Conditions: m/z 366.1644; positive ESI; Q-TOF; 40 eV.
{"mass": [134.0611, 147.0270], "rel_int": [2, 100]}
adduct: [M+H]+
formula: C21H23N3OS
smiles: NC(=O)c1ccc(CN2CCN(Cc3csc4ccccc34)CC2)cc1
